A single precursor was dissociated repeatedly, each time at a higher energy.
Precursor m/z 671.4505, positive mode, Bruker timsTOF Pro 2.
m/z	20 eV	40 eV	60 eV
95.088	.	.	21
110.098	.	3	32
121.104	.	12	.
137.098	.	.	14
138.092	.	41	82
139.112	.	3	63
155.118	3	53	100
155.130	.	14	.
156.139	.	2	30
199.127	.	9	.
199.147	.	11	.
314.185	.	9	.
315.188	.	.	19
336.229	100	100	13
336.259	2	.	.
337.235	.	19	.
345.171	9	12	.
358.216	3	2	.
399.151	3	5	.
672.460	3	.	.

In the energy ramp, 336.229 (C18H30N3O3+) starts as the base peak and 155.118 (C8H15N2O+) ends as it.
Adduct	[2M+H]+
Formula	C18H29N3O3
Smiles	CC1CC1N1CC(NC(=O)NC2CCCC23CCOCC3)CC1=O
